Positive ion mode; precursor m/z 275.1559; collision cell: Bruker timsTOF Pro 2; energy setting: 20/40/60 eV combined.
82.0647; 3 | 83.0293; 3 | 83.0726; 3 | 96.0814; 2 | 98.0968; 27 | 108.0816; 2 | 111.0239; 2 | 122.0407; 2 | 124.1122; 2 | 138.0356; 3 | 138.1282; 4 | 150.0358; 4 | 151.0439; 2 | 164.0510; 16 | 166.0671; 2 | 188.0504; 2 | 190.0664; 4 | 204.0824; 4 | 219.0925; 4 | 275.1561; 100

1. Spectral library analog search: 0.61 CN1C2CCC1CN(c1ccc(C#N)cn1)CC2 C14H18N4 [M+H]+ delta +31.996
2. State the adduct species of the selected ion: [M+H-NH3]+
3. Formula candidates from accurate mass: C18H26ClN (-0.7 ppm), C16H22FN3O (+1.7 ppm), C15H27ClFNO (-4.6 ppm); 11 CHNOPSFCl formulas within 10 ppm
4. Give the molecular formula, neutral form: C16H22FN3O
5. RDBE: 7
6. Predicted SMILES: CC(C)(N)CN1CCCC(c2nc3ccc(F)cc3o2)C1
7. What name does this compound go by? 1-[3-(6-fluoro-1,3-benzoxazol-2-yl)piperidin-1-yl]-2-methylpropan-2-amine
